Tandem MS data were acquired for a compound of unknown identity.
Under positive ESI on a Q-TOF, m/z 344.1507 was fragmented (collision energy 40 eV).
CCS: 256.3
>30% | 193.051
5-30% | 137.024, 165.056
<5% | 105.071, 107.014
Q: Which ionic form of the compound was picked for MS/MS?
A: [M+H]+
Q: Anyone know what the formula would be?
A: C19H21NO5
Q: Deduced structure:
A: COCc1ccccc1CNC(=O)c1cc(OC)c2c(c1)OCCO2
Q: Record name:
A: 8-methoxy-N-{[2-(methoxymethyl)phenyl]methyl}-2,3-dihydro-1,4-benzodioxine-6-carboxamide
